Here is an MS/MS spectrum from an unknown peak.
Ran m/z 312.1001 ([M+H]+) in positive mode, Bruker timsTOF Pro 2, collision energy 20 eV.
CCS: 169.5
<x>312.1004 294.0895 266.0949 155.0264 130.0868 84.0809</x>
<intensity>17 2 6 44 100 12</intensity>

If [M+H]+ is correct, the neutral compound is 312.1001 - 1.0073 = 311.0928 Da.
Formula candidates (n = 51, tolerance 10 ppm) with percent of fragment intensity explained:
C10H15F2N3O6 -0.2 ppm, 100%
C15H18ClNO4 +1.2 ppm, 100%
C14H18NO5P +1.8 ppm, 100%
Candidates C15H18ClNO4 and C10H15F2N3O6 explain the spectrum equally; C15H18ClNO4 is correct (+1.2 ppm, RDBE 7).
Candidate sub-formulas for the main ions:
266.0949 C14H17ClNO2+, loss of formic acid (or H2O + CO) (CH2O2)
155.0264 C8H8ClO+, loss of C7H11NO3
130.0868 C6H12NO2+, loss of C9H7ClO2
84.0809 C5H10N+, loss of C10H9ClO4; tetrahydropyridinium (piperidine type)
All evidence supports C15H18ClNO4 with the connectivity COc1ccc(Cl)cc1CC(=O)N1CCCCC1C(=O)O.
